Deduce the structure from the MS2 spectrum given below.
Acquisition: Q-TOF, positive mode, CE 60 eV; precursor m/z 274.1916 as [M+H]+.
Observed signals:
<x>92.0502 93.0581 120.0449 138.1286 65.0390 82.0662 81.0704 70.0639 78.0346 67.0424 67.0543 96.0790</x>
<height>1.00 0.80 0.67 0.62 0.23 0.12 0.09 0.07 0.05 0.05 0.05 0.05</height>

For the [M+H]+ case the neutral comes to 274.1916 - 1.0073 = 273.1843 Da.
Q: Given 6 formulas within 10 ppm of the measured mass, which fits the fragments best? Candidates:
C16H23N3O +0.8 ppm, 97%
C13H24FN3O2 -3.4 ppm, 52%
C9H20FN9 +6.4 ppm, 79%
Final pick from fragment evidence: C16H23N3O, at +0.8 ppm, RDBE 7.
Taking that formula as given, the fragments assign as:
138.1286 C9H16N+, loss of C7H8N2O
120.0449 C7H6NO+, loss of C9H18N2
93.0581 C6H7N+, loss of C10H17N2O
92.0502 C6H6N+, loss of C10H18N2O
65.0390 C5H5+, loss of C11H19N3O
Q: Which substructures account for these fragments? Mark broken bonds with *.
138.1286 *CCC(CC*)C1CCNC1
120.0449 *C(=O)Cc1cccnc1
93.0581 *Cc1cccnc1
92.0502 *Cc1cccnc1
These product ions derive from O=C(Cc1cccnc1)N1CCC(C2CCNC2)CC1, molecular formula C16H23N3O.
Stereo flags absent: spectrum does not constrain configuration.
